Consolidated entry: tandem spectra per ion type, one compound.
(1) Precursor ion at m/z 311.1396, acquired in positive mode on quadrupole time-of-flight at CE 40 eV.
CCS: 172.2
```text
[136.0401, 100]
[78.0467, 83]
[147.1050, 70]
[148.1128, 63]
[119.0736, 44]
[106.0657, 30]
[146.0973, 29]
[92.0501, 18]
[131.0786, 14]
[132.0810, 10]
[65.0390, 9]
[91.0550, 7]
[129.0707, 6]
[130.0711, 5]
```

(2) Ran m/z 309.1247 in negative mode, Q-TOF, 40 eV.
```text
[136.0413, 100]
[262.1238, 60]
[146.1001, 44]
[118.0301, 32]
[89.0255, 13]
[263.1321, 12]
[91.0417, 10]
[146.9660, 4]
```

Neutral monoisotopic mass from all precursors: 310.1323 from 311.1396 as [M+H]+, 310.1320 from 309.1247 as [M-H]-.
What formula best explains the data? C18H18N2O3. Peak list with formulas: from the [M+H]+ precursor, 148.1128 C10H14N+; 147.1050 C10H13N+; 136.0401 C7H6NO2+; 119.0736 C8H9N+; 78.0467 C6H6+. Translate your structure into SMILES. O=C(Cc1ccccc1[N+](=O)[O-])Nc1cccc2c1CCCC2.
